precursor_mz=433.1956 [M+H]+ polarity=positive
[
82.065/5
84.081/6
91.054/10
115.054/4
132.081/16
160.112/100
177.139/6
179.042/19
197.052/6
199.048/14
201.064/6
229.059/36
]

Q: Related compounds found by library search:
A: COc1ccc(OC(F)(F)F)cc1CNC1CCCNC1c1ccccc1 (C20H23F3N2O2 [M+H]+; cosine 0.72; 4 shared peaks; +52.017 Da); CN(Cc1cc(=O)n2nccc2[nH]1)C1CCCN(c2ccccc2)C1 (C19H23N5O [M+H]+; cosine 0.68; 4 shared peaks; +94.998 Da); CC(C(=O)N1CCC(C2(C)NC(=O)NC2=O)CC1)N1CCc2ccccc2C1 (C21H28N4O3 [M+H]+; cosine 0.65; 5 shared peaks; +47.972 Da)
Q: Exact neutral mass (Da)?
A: 432.1885
Q: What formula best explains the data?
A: C21H23F3N6O
Q: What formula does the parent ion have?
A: C21H24F3N6O+
Q: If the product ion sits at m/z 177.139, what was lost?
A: C10H7F3N4O
Q: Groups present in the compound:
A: methoxy, secondary amine, benzene ring, piperidine, trifluoromethyl
Q: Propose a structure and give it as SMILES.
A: COc1ccc(-n2nnnc2C(F)(F)F)cc1CNC1CCCNC1c1ccccc1
Q: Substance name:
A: Vofopitant
Q: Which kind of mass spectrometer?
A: Orbitrap ID-X
Q: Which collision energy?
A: stepped or merged NCE 20/30/60
